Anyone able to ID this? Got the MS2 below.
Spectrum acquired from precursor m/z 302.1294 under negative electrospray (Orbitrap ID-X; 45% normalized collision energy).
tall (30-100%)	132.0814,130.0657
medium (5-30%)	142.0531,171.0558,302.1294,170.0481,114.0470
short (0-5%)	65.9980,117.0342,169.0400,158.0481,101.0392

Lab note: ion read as [M-H]-, so M = 302.1294 + 1.0073 = 303.1367 Da.
Entry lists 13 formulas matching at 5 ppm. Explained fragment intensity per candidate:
C9H15F2N9O -0.3 ppm, 100%
C19H17N3O -1.6 ppm, 100%
C11H19ClFN7 -2.6 ppm, 96%
Result: C19H17N3O (-1.6 ppm, RDBE 13). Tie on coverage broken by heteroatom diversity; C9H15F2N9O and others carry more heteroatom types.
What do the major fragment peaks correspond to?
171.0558 C10H7N2O-, loss of C9H9N
170.0481 C10H6N2O-, loss of C9H10N
169.0400 C10H5N2O-, loss of C9H11N
142.0531 C9H6N2-, loss of C10H10NO
132.0814 C9H10N-, loss of C10H6N2O
130.0657 C9H8N-, loss of C10H8N2O
117.0342 C8H5O-, loss of C11H11N3
114.0470 C9H6-, loss of C10H10N3O
The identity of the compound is CC1CN(C(=O)c2cn[nH]c2-c2ccccc2)c2ccccc21, formula C19H17N3O.
